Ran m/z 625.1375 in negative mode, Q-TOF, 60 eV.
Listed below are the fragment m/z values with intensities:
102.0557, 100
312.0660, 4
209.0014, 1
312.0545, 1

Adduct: [2M-H]-
Neutral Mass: 313.0717
Formula: C14H16ClNO5
Smiles: c1(CC(=O)NC(C)(C)C(=O)O)cc(Cl)c2c(c1)OCCO2
